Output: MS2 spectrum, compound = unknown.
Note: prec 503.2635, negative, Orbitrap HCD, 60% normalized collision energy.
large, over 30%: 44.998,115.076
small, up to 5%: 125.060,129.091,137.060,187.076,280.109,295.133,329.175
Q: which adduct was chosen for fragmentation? [M+HCOO]-. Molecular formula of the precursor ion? C28H39O8-. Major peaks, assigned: 295.133 C19H19O3-; 115.076 C6H11O2-; 44.998 CHO2-. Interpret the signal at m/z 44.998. CHO2-. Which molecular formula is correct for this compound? C27H38O6. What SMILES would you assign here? CC(C)(C)CC(=O)OCC(=O)C1(O)CCC2C3CCC4=CC(=O)C=CC4(C)C3C(O)CC21C. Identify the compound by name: prednisolone tebutate.
